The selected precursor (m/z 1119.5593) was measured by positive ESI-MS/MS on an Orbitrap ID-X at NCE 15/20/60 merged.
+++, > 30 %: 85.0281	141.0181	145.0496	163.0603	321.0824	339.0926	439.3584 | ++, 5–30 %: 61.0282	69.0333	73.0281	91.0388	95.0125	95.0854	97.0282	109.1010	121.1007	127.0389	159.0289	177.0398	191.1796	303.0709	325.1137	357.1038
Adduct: [M+H]+
Formula: C54H86O24
Groups: carboxylic acid, ester, alcohol, glycoside
Smiles: CC1(C)CCC2(C(=O)OC3OC(CO)C(O)C(O)C3O)CCC3(C)C(=CCC4C5(C)CCC(OC6OC(C(=O)O)C(OC7OC(CO)C(O)C(O)C7O)C(OC7OC(CO)C(O)C(O)C7O)C6O)C(C)(C)C5CCC43C)C2C1
